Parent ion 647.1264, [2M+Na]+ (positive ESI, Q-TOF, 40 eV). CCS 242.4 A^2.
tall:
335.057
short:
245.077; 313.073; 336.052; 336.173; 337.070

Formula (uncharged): C15H12N4O2S
Total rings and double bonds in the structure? 12
